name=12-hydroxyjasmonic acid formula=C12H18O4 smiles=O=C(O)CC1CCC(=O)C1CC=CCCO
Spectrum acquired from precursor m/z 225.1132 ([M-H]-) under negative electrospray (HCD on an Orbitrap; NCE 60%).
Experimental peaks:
41.003;24
59.013;100
81.034;3
95.050;2
97.066;5
